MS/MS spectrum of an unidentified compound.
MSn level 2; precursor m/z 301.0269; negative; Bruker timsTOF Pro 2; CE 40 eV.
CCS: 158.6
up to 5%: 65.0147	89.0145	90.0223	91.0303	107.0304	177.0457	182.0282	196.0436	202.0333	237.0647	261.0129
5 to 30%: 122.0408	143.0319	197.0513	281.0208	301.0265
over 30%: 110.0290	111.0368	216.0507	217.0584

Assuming [M-H]-, what neutral mass results? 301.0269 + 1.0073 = 302.0342 Da.
There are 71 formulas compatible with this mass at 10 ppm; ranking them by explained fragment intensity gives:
C12H9F3N2O2S +1.6 ppm, 99%
C15H8F2N2OS +5.4 ppm, 98%
C7H10ClF3N6S +4.5 ppm, 95%
C9H16ClFN2O2S2 +5.3 ppm, 94%
C9H10F4N2O3S -2.2 ppm, 92%
The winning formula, C12H9F3N2O2S, shows a +1.6 ppm deviation and RDBE 8.
Fragment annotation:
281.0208 C12H7F2N2O2S-, loss of hydrogen fluoride (FH)
261.0129 C12H6FN2O2S-, loss of F2H2
111.0368 C5H4FN2-, loss of C7H4F2O2S
Substructure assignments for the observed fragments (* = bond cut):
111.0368 *Nc1ccncc1F
Record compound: 2,4-difluoro-N-(3-fluoropyridin-4-yl)-5-methylbenzene-1-sulfonamide [C12H9F3N2O2S] Cc1cc(S(=O)(=O)Nc2ccncc2F)c(F)cc1F
